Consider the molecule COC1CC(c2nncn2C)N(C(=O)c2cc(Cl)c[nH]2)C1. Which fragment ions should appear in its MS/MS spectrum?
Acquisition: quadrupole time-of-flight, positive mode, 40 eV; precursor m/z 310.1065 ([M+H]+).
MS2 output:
strong (>30%): 100.076 [C5H10NO+] 84.056 [C3H6N3+]
medium (5-30%): 68.050 [C4H6N+]
weak (<5%): 127.990 [C5H3ClNO+] 110.072 [C5H8N3+]
Collision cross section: 174.9
